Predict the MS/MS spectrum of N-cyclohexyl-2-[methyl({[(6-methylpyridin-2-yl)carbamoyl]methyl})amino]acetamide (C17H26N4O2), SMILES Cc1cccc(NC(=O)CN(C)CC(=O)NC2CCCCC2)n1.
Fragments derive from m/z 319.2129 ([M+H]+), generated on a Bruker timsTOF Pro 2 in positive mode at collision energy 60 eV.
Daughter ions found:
[
65.0391   5 <C5H5+>
83.0857   26 <C6H11+>
84.0449   2 <C4H6NO+>
92.0501   58 <C6H6N+>
94.0656   5 <C6H8N+>
101.0725   5 <C4H9N2O+>
109.0768   10 <C6H9N2+>
112.1128   34 <C7H14N+>
121.0771   100 <C7H9N2+>
135.0562   18 <C7H7N2O+>
149.0716   72 <C8H9N2O+>
]
CCS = 184.3
